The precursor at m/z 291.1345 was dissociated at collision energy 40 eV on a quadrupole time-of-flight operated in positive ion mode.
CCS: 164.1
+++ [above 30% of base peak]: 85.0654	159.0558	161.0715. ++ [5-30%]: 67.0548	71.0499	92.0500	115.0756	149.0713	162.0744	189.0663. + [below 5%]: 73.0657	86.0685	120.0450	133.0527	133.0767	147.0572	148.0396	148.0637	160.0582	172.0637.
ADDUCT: [M+H]+
FORMULA: C15H18N2O4
SMILES: Cc1nc2c(NC(=O)COCC3CCCO3)cccc2o1
